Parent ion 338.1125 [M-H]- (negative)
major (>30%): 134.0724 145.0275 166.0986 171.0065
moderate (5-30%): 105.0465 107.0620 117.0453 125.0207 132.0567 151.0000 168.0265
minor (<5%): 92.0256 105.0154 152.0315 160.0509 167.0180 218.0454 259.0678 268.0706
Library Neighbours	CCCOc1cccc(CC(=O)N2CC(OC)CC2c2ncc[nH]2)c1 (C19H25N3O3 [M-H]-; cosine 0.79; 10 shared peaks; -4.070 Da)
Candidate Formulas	C16H16F3N3O2 (+0.9 ppm), C11H19F2N5O3S (+6.2 ppm), C10H19ClFN7O3 (-7.1 ppm), C12H23Cl2N5O2 (-9.2 ppm); 65 CHNOPSFCl formulas within 10 ppm
Formula	C16H16F3N3O2
Smiles	COC1CC(c2ncc[nH]2)N(C(=O)Cc2cc(F)c(F)cc2F)C1
Instrument	Bruker timsTOF Pro 2
Collision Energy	40 eV
Ccs	173.2
